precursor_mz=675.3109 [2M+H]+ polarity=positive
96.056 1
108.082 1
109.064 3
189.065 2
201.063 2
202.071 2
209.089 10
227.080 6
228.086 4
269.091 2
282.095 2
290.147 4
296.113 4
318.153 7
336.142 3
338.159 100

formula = C16H18F3N5
precursor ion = C32H37F6N10+
smiles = FC(F)(F)c1cccc(N2CCC(c3nncn3C3CC3)CC2)n1
name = 2-[4-(4-cyclopropyl-4H-1,2,4-triazol-3-yl)piperidin-1-yl]-6-(trifluoromethyl)pyridine
instrument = Bruker timsTOF Pro 2
collision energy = 60 eV
ccs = 236.1
